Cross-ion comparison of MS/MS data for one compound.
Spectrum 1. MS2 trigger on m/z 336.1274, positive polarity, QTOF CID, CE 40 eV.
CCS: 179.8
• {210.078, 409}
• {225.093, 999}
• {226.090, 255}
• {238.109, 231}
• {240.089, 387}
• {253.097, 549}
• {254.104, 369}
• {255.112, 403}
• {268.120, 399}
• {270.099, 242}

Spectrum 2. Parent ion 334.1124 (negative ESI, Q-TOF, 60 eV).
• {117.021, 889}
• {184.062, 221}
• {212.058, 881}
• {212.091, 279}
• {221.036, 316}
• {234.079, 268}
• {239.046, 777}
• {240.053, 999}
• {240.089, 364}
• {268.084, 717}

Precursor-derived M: 335.1201 from 336.1274 as [M+H]+, 335.1197 from 334.1124 as [M-H]-.
FORMULA	C15H15F2N5O2
FRAGMENTS	from the [M+H]+ precursor, 270.099 C13H12N5O2+, 254.104 C13H12N5O+, 210.078 C11H8N5+
SMILES	CCn1cnc2c(Nc3ccc(OC(F)F)c(OC)c3)ncnc21
